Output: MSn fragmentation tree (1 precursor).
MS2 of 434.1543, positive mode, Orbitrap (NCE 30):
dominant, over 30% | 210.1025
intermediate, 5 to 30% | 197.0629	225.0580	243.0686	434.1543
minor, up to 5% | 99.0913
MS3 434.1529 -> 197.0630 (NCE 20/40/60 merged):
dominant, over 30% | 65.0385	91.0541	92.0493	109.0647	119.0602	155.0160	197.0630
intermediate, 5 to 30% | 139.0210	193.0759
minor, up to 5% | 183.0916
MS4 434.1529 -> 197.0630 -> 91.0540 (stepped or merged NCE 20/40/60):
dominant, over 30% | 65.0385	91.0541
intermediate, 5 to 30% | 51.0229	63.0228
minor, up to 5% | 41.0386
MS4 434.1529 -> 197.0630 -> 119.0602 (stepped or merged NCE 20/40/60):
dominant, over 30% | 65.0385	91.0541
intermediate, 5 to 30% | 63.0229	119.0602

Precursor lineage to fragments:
C24H24N3O3S+ -(C14H11N3O)-> C10H13O2S+ -(C3H6O2S)-> C7H7+
Adduct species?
[M+H]+
Give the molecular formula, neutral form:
C24H23N3O3S
SMILES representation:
Cc1ccc(S(=O)(=O)CCCC(=O)Nc2ccccc2-c2nc3ccccc3[nH]2)cc1
